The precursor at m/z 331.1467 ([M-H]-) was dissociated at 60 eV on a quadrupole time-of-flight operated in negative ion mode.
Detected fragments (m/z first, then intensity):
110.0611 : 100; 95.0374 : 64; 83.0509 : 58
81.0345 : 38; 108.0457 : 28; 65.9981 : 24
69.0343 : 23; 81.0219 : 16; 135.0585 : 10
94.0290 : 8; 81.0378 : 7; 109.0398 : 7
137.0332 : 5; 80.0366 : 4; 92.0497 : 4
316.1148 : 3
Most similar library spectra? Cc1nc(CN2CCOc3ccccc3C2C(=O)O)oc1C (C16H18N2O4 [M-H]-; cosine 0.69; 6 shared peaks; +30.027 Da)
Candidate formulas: C18H21FN2O3 (+1.1 ppm), C16H23F3N2S (+1.7 ppm), C11H26FN2O6P (+8.2 ppm); 51 CHNOPSFCl formulas within 10 ppm
Give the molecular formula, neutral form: C18H21FN2O3
What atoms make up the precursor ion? C18H20FN2O3-
Label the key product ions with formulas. 110.0611 C6H8NO-, 108.0457 C6H6NO-, 95.0374 C5H5NO-, 94.0290 C5H4NO-, 83.0509 C5H7O-, 81.0345 C5H5O-, 81.0219 C4H3NO-, 69.0343 C4H5O-
Structure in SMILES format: CCc1onc(C)c1C(=O)NCC1CCOC1c1ccc(F)cc1
